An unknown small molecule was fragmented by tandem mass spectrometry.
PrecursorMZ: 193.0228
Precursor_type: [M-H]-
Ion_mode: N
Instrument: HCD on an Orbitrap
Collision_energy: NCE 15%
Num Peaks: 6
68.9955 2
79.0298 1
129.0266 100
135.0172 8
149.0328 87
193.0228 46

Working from [M-H]-: M = 193.0228 + 1.0073 = 194.0301 Da.
Candidate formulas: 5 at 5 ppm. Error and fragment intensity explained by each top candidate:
C11H8ClF +1.1 ppm, 0%
C6H5F3N2O2 -1.2 ppm, 100%
C7H9F2O2P -3.8 ppm, 0%
C9H4F2N2O +4.7 ppm, 51%
m/z 149.0328 fits C5H4F3N2- from C6H5F3N2O2 but has no sub-formula in C9H4F2N2O.
The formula C6H5F3N2O2 best accounts for the observed fragments, at -1.2 ppm and RDBE 4.
Candidate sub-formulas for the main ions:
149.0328 C5H4F3N2-, loss of carbon dioxide (CO2)
135.0172 C4H2F3N2-, loss of C2H2O2
129.0266 C5H3F2N2-, loss of CHFO2
Annotation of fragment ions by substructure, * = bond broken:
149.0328 *Cn1ccc(C(F)(F)F)n1
135.0172 *n1ccc(C(F)(F)F)n1
Match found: C6H5F3N2O2 / O=C(O)Cn1ccc(C(F)(F)F)n1
